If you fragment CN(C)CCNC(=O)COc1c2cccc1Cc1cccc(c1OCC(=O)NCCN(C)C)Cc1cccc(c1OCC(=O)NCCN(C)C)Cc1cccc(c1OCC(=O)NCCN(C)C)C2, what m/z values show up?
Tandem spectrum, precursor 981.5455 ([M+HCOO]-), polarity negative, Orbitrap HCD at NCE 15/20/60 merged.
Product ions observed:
**+++ (30-100%)** 145.098; 421.142; 422.151; 423.159; 551.254; 935.540
